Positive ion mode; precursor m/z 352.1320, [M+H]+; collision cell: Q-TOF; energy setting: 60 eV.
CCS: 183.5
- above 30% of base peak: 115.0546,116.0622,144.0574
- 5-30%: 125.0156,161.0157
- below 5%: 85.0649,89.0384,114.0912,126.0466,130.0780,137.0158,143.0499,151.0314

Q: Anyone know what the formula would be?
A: C18H22ClNO4
Q: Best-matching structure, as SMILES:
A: O=C(O)CCN(C(=O)C1CC1c1cccc(Cl)c1)C1CCOCC1
Q: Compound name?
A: 3-{1-[2-(3-chlorophenyl)cyclopropyl]-N-(oxan-4-yl)formamido}propanoic acid
